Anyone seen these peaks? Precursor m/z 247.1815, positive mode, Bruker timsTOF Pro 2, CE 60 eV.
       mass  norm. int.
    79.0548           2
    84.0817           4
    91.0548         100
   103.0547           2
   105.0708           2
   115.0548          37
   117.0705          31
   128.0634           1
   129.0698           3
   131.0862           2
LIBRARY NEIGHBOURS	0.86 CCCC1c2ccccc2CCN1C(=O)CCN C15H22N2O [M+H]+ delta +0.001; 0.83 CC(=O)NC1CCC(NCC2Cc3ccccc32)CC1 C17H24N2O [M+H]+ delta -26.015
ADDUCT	[M+H]+
CANDIDATE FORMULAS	C12H23FN2O2 (-0.5 ppm), C13H27O2P (-2.6 ppm), C14H27ClO (-3.3 ppm), C15H22N2O (+4.1 ppm), C12H26N2OS (-9.6 ppm)
FORMULA	C15H22N2O
PRECURSOR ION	C15H23N2O+
DIAGNOSTIC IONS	91.0548 = benzyl/tropylium; 84.0817 = tetrahydropyridinium (piperidine type)
SMILES	NCCC(=O)N1CCCCC1Cc1ccccc1
NAME	3-amino-1-(2-benzylpiperidin-1-yl)propan-1-one
